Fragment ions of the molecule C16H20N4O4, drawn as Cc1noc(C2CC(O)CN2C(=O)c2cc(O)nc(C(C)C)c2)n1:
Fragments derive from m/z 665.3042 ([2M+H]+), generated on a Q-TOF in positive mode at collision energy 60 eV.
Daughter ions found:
249.124(0.50), 231.113(0.79), 164.071(1.00), 136.076(0.10)
